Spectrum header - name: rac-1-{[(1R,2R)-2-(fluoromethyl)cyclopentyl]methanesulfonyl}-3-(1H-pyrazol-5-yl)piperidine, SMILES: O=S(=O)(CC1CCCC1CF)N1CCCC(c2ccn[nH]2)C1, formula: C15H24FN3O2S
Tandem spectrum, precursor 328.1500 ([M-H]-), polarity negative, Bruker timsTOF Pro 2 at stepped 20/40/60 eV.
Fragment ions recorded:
150.104 100 C8H12N3-
328.152 80 C15H23FN3O2S-
81.045 62 C4H5N2-
63.962 5 O2S-
149.100 3
